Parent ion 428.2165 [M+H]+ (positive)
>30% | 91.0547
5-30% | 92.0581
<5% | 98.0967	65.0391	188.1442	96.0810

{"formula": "C21H28F3N3O3", "fragments": "91.0547 C7H7+", "diagnostic_ions": "91.0547 = benzyl/tropylium", "smiles": "FC(F)(F)CC(=O)N1CCN(CC2CCN(C(=O)OCc3ccccc3)CC2)CC1", "instrument": "Bruker timsTOF Pro 2", "collision_energy": "60 eV", "ccs": "190.6"}
